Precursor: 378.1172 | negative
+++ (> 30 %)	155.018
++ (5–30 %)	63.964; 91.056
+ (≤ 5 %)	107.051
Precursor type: [M-H]-
Exact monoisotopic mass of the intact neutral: 379.1242
Which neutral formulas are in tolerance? C16H20F3NO6 (+0.5 ppm), C22H21NO3S (+0.7 ppm), C13H27ClFNO6S (+3.5 ppm), C12H28ClFN3O3PS (-4.4 ppm), C10H21N9O3S2 (+9.5 ppm); 117 CHNOPSFCl formulas within 10 ppm
Predicted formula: C22H21NO3S
What's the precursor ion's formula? C22H20NO3S-
Main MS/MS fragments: 155.018 C7H7O2S-; 91.056 C7H7-; 63.964 O2S-
Product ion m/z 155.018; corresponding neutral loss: C15H13NO
List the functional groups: amide; sulfone; benzene ring
Any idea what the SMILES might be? Cc1ccc(S(=O)(=O)CCC(=O)Nc2ccccc2-c2ccccc2)cc1
Instrument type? Bruker timsTOF Pro 2
CE: 40 eV
Collision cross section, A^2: 182.5
